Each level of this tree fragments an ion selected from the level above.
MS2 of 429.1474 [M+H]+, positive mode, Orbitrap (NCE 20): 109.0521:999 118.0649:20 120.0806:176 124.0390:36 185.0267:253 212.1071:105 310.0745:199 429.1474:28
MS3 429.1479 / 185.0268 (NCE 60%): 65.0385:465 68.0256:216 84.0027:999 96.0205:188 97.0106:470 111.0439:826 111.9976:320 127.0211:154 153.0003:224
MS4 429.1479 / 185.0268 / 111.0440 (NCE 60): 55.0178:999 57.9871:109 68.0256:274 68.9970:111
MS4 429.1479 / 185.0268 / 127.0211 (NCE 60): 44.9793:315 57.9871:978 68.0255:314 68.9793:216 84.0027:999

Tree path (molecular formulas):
C22H25N2O5S+, minus C14H16N2O2 gives C8H9O3S+, minus C2H2O2 gives C6H7OS+
Deduce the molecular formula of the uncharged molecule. C22H24N2O5S. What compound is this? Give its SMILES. COc1ccc(OC)c(S(=O)(=O)NCC(c2ccco2)N2CCc3ccccc32)c1.
